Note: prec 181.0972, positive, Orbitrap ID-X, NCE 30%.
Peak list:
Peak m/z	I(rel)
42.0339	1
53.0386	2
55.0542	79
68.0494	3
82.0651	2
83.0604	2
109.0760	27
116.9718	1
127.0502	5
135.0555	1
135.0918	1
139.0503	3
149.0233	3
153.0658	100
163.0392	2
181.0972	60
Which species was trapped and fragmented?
[M+H]+
Provide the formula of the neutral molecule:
C9H12N2O2
Structural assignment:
Cn1ncc(C2CCC2)c1C(=O)O
